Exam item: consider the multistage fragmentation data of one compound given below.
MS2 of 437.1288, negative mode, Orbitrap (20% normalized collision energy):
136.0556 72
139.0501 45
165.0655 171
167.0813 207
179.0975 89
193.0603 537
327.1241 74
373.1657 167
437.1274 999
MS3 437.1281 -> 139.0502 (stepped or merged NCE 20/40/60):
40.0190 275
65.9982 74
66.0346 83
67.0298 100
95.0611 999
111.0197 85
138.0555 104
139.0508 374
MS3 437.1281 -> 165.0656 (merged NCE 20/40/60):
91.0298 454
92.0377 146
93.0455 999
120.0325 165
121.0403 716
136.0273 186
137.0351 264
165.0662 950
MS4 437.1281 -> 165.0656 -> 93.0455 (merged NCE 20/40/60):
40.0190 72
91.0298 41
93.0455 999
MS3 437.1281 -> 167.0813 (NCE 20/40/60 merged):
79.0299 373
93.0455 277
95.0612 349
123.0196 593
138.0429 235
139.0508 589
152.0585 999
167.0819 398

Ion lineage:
C19H22FN4O5S- -(C13H15FN2O3S)-> C6H7N2O2-
C19H22FN4O5S- -(C11H11FN2O3S)-> C8H11N2O2-
How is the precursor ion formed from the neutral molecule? [M-H]-
Chemical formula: C19H23FN4O5S
Tentative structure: c1(N2CCN(C(=O)CN3C=C(C(=O)OCC)C(C)=NS3(=O)=O)CC2)ccc(F)cc1
